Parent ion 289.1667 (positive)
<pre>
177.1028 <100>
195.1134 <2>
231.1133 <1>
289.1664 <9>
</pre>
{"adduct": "[M+H]+", "candidate_formulas": "C10H23F3N4S (-0.4 ppm), C12H21FN4O3 (-1.2 ppm), C15H20N4O2 (+2.8 ppm), C12H24ClF3N2 (+4.9 ppm); 16 CHNOPSFCl formulas within 10 ppm", "formula": "C15H20N4O2", "smiles": "Cc1cc(CNC(=O)c2cc(C3CCCCC3)n[nH]2)on1", "instrument": "Bruker timsTOF Pro 2", "collision_energy": "20 eV"}
